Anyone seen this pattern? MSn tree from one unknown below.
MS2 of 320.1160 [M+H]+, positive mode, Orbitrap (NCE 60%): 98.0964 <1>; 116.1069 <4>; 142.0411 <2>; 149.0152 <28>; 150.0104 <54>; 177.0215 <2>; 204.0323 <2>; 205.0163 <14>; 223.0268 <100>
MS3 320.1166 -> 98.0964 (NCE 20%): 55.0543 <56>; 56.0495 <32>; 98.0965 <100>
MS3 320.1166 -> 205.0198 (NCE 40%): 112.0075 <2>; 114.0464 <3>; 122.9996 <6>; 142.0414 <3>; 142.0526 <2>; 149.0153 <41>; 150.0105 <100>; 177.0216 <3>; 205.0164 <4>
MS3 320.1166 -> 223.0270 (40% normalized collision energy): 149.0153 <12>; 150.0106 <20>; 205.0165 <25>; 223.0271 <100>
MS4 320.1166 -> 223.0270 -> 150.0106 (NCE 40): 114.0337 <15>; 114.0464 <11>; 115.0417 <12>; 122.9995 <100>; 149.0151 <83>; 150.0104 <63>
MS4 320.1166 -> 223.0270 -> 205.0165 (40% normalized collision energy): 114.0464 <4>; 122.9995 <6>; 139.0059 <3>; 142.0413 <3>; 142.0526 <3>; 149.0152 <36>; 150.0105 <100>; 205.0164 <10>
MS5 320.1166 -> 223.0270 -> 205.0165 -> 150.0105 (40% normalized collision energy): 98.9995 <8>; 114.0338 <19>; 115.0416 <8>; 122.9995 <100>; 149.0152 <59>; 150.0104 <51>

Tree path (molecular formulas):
C16H19ClN3O2+ -(C10H7ClN2O2)-> C6H12N+
- Molecular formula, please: C16H18ClN3O2
- Resolved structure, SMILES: CC1COCCN(C(=O)c2cc(-c3ccccc3Cl)n[nH]2)C1
